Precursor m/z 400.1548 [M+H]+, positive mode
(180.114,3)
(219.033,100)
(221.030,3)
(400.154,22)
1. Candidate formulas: C20H22ClN5O2 (+3.3 ppm), C15H28ClFN3O4P (-3.7 ppm), C16H28Cl2FN3O3 (-4.1 ppm), C18H23F6NS (+5.0 ppm), C15H22ClF4N5O (+6.6 ppm); 117 CHNOPSFCl formulas within 10 ppm
2. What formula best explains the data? C20H22ClN5O2
3. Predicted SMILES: Cc1cc(CN2CCN(C(=O)c3cn(-c4ccc(Cl)cc4)nc3C)CC2)no1
4. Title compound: 1-[1-(4-chlorophenyl)-3-methyl-1H-pyrazole-4-carbonyl]-4-[(5-methyl-1,2-oxazol-3-yl)methyl]piperazine
5. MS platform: Bruker timsTOF Pro 2
6. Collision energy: 20 eV
7. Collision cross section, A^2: 208.9
